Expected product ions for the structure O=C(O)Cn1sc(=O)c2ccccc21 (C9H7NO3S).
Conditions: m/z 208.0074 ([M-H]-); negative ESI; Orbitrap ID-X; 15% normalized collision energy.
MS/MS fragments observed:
92.0502 15; 136.0224 9; 164.0173 100; 208.0071 2
